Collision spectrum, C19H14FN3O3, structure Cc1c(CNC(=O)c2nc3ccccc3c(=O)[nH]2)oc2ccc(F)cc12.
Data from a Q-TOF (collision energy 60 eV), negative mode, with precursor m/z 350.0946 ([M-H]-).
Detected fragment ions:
# m/e INTENSITY ion
102.034 66
111.024 99 C9H3-
121.046 55 C8H6F-
145.040 999 C8H5N2O-
150.044 35
169.043 20
213.043 25
CCS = 263.7
